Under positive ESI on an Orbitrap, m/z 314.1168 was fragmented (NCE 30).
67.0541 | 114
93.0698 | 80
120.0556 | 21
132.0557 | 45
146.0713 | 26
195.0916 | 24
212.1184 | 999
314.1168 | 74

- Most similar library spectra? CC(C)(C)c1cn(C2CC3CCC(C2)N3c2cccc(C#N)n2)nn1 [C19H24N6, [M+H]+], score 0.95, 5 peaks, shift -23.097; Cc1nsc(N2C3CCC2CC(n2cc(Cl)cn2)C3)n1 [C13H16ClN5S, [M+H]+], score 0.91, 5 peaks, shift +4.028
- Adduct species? [M+H]+
- Which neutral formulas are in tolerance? C16H16ClN5 (+0.3 ppm), C11H13F2N7O2 (-1.1 ppm), C14H12FN7O (+2.5 ppm), C14H20FN3S2 (+4.0 ppm), C15H20ClNO4 (+4.6 ppm); 20 CHNOPSFCl formulas within 5 ppm
- Give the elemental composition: C16H16ClN5
- Translate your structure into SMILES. C1C2CCC(CC1n1cc(Cl)cn1)N2c1cccnc1C#N
